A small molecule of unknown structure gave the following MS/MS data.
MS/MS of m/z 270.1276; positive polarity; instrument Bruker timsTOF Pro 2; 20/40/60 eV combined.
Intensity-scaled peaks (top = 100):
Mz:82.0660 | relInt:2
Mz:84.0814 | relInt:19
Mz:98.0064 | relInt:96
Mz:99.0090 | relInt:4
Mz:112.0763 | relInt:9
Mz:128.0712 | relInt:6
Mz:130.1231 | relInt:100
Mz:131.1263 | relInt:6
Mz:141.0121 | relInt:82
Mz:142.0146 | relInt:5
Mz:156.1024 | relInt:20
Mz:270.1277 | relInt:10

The [M+H]+ assignment implies a neutral mass of 270.1276 - 1.0073 = 269.1203 Da.
10 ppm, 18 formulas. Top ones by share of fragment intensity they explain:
C12H19N3O2S +2.0 ppm, 96%
C11H21ClFNO3 +3.4 ppm, 58%
C10H21FNO4P +4.1 ppm, 69%
No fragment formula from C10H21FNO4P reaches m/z 98.0064, yet C12H19N3O2S explains it as C4H4NS+.
Fragment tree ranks C12H19N3O2S first (+2.0 ppm, RDBE 5).
Main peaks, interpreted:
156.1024 C8H14NO2+, loss of C4H6N2S
141.0121 C5H5N2OS+, loss of C7H15NO
130.1231 C7H16NO+, loss of C5H4N2OS
128.0712 C6H10NO2+, loss of C6H10N2S
112.0763 C6H10NO+, loss of C6H10N2OS
98.0064 C4H4NS+, loss of C8H16N2O2
84.0814 C5H10N+, loss of C7H10N2O2S
ID: CCOCC1CCN(C(=O)NCc2nccs2)C1  FORMULA: C12H19N3O2S
